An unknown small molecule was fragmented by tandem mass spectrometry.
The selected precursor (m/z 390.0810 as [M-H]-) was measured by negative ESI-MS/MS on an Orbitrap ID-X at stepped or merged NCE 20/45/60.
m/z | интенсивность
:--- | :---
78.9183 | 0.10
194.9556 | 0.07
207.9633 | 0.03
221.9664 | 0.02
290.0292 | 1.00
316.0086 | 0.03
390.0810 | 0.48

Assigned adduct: [M-H]-. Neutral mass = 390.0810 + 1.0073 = 391.0883 Da.
Elemental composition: C18H22BrN3O2, -3.2 ppm, RDBE 9.
Product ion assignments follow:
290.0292 C13H13BrN3-, loss of a Boc group, as isobutene + CO2 (C5H8O2)
194.9556 C7H4BrN2-, loss of C11H17NO2
78.9183 Br-, loss of C18H21N3O2; bromide
It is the C18H22BrN3O2 compound drawn as CC(C)(C)OC(=O)N1C2CCC(C2)C1c1nc2ccc(Br)cc2[nH]1.
